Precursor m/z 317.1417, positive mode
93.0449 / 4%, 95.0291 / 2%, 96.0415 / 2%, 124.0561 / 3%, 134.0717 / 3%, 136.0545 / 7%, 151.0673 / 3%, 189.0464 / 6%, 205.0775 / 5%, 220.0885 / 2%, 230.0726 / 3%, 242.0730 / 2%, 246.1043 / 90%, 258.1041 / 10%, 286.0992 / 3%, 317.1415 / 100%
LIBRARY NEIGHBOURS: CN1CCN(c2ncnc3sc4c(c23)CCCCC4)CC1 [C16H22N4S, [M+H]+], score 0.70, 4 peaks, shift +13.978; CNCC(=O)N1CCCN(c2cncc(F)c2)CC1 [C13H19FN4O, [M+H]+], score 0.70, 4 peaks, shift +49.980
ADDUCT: [M+H]+
NEUTRAL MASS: 316.1336
FORMULA: C16H17FN4O2
SMILES: CN1CCC(N(C)c2nccc(Oc3ccc(F)cc3)n2)C1=O
INSTRUMENT: Bruker timsTOF Pro 2
COLLISION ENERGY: 20/40/60 eV combined
CCS: 172.2
